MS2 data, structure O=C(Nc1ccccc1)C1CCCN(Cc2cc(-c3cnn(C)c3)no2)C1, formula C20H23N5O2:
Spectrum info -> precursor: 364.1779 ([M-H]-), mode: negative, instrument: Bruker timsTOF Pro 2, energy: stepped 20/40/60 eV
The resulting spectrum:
83.0507 (63, C5H7O-), 92.0511 (510, C6H6N-), 203.1195 (514, C12H15N2O-), 215.1194 (143, C13H15N2O-), 257.1303 (66), 271.1196 (33, C14H15N4O2-), 364.1785 (999, C20H22N5O2-)
CCS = 187.0
